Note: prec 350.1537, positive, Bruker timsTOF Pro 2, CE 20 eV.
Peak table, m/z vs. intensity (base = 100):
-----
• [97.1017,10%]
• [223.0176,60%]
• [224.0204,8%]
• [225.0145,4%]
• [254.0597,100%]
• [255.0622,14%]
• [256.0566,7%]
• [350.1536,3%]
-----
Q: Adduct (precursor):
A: [M+H]+
Q: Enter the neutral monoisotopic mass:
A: 349.1460
Q: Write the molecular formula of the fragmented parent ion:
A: C17H24N3O3S+
Q: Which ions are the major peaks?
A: 254.0597 C10H12N3O3S+; 97.1017 C7H13+
Q: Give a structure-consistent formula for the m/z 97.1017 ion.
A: C7H13+
Q: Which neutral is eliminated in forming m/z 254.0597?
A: C7H12
Q: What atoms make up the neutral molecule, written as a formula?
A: C17H23N3O3S
Q: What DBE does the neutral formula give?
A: 8
Q: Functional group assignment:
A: amide, pyridine, imidazole
Q: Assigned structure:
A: CC1CCCCC1N(C)C(=O)c1nc(S(C)(=O)=O)n2ccccc12
